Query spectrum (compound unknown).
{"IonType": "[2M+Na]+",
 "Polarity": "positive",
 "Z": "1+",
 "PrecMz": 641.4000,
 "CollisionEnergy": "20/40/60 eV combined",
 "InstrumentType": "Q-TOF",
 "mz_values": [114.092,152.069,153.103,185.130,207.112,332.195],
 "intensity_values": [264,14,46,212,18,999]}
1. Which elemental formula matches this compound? C16H27N3O3
2. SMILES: CC(C)(C)c1cc(CN2CCCC2(COC)C(=O)NC)no1
3. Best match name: 1-[(5-tert-butyl-1,2-oxazol-3-yl)methyl]-2-(methoxymethyl)-N-methylpyrrolidine-2-carboxamide
